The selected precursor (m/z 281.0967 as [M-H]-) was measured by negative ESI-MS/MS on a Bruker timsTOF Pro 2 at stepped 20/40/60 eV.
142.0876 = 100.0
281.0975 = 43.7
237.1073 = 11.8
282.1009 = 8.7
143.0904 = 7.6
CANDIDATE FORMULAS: C13H18N2O3S (+0.6 ppm), C11H20F2N2S2 (+1.3 ppm), C14H11FN6 (+3.7 ppm), C10H16F6O2 (-5.2 ppm); 33 CHNOPSFCl formulas within 10 ppm
FORMULA: C13H18N2O3S
FRAGMENTS: 237.1073 C12H17N2OS-, 142.0876 C7H12NO2-
GROUPS: carboxylic acid; amide; thiazole
SMILES: C1CCCC(NC(=O)CCc2nccs2)(C(=O)O)C1
